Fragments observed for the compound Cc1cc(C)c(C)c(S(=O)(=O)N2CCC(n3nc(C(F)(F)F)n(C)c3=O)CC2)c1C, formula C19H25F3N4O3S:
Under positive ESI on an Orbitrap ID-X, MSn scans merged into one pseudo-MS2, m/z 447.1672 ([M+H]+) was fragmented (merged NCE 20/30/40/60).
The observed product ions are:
strong (>30%): 133.101 [C10H13+] 151.112 447.166 [C19H26F3N4O3S+]
medium (5-30%): 121.065 105.070 161.107 136.088 82.065 [C5H8N+] 91.054 313.058 [C9H12F3N4O3S+] 117.070 [C9H9+] 77.038 [C6H5+] 115.054 [C9H7+] 79.054 65.038 [C5H5+] 95.049
